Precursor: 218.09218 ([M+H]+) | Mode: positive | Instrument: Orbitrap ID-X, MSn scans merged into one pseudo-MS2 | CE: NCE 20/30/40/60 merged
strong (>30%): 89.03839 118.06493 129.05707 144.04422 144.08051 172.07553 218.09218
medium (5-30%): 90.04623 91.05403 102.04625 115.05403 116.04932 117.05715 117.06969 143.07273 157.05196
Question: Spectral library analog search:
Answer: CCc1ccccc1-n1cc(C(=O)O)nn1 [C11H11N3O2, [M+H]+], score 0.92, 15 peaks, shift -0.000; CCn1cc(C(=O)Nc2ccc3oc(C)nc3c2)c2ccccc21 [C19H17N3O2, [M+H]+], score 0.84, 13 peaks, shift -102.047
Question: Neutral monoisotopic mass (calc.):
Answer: 217.0851
Question: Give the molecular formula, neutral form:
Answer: C11H11N3O2
Question: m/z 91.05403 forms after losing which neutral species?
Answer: C4H5N3O2
Question: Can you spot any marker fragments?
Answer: 91.05403 = benzyl/tropylium
Question: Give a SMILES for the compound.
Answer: CCc1ccc(-n2cc(C(=O)O)nn2)cc1
